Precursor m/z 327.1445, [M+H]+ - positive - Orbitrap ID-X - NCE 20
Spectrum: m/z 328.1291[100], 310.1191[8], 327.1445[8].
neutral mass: 326.1379
precursor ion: C17H19N4O3+
fragments: 310.1191 C17H16N3O3+
neutral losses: H3N (ammonia) to 310.1191
formula: C17H18N4O3
rdbe: 11
groups: amide, benzene ring, pyrazole
smiles: NC(=O)c1ccn(-c2ccc(NC(=O)C3CC4CCC3O4)cc2)n1
